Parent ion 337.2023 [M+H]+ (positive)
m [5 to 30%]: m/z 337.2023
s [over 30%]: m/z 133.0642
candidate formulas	C20H24N4O (0.0 ppm), C19H28O5 (+4.0 ppm), C17H30F2O2S (+4.7 ppm), C18H29N2O2P (-4.9 ppm); 14 CHNOPSFCl formulas within 5 ppm
formula	C20H24N4O
rdbe	11
groups	amide; benzene ring; piperazine
smiles	Cc1ccc(C(=O)N2CCN(c3ccc(C4CC4)nn3)CC2)c(C)c1
instrument	Orbitrap ID-X
collision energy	NCE 30%
